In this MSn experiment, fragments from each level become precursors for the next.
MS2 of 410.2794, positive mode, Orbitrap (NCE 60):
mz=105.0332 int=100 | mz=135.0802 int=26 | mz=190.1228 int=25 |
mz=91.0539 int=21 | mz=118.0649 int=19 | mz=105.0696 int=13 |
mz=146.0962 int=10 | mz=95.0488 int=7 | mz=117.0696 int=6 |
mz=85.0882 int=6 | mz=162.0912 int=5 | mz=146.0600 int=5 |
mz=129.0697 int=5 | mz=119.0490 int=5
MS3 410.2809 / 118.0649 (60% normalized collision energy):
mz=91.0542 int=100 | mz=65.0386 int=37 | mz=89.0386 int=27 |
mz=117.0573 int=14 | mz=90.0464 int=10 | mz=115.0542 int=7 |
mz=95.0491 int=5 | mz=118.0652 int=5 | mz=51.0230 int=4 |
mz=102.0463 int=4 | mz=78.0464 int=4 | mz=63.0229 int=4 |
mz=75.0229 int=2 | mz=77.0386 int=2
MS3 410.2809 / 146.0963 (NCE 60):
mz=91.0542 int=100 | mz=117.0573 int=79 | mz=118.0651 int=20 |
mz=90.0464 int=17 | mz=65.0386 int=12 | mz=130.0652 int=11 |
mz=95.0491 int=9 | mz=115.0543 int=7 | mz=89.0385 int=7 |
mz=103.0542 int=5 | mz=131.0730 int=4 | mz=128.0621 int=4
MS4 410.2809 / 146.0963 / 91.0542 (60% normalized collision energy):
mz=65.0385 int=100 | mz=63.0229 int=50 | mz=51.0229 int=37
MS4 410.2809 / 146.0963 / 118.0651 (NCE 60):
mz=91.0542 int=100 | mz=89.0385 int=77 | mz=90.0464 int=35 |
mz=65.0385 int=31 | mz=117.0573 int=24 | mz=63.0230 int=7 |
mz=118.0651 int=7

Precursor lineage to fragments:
C25H36N3O2+, minus C17H28N2O2 gives C8H8N+
C25H36N3O2+, minus C15H24N2O2 gives C10H12N+, minus C3H5N gives C7H7+
C25H36N3O2+, minus C15H24N2O2 gives C10H12N+, minus C2H4 gives C8H8N+
What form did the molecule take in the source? [M+H]+
What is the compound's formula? C25H35N3O2
Propose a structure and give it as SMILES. c1(CN(CC)CC)ccc(C(=O)N(CCc2ccccc2OC)C2CCNC2)cc1
